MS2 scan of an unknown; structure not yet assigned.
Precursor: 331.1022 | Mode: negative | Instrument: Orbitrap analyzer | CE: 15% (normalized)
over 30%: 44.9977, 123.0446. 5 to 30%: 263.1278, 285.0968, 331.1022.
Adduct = [M+HCOO]-
Formula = C13H18O7
Smiles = OCc1ccccc1OC1OC(CO)C(O)C(O)C1O
Name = salicin
Reported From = Salix alba, Salix myrsinifolia, Salix caprea and 37 more
